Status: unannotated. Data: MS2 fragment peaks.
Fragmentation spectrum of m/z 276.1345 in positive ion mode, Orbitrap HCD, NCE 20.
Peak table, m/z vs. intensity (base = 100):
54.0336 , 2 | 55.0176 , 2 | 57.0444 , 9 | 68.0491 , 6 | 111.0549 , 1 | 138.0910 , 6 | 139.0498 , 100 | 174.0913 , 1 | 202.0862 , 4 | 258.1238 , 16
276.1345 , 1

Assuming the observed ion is [M+H]+, M is 276.1345 - 1.0073 = 275.1272 Da.
Accurate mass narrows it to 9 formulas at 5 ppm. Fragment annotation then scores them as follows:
C14H17N3O3 +0.8 ppm, 100%
C11H18FN3O4 -3.3 ppm, 97%
C9H18ClN7O +4.0 ppm, 100%
C8H18N7O2P +4.6 ppm, 100%
Tie-break: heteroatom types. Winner C14H17N3O3 (+0.8 ppm, RDBE 8); runner-up C9H18ClN7O needs more element kinds.
Top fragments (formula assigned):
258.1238 C14H16N3O2+, loss of water (H2O)
139.0498 C6H7N2O2+, loss of C8H11NO
138.0910 C8H12NO+, loss of C6H6N2O2
57.0444 C2H5N2+, loss of C12H13NO3
With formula C14H17N3O3, the structure that explains the spectrum is CCc1ccc(O)c(NC(=O)CCc2nc(C)no2)c1.
